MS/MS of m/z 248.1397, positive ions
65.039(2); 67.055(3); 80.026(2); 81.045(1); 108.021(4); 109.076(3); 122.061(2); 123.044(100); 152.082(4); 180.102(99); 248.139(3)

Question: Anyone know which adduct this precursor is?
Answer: [M+H]+
Question: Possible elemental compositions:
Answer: C13H17N3O2 (+1.4 ppm), C8H18ClN7 (+4.9 ppm), C11H22NO3P (-5.3 ppm), C12H22ClNO2 (-6.0 ppm); 6 CHNOPSFCl formulas within 10 ppm
Question: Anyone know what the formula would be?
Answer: C13H17N3O2
Question: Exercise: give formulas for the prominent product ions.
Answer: 180.102 C10H14NO2+; 152.082 C7H10N3O+; 123.044 C7H7O2+; 67.055 C5H7+
Question: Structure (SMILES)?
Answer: c1cc(C(=O)NC(C)Cn2cccn2)oc1CC
Question: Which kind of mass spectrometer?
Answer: Bruker timsTOF Pro 2
Question: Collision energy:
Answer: stepped 20/40/60 eV
Question: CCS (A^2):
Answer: 157.2
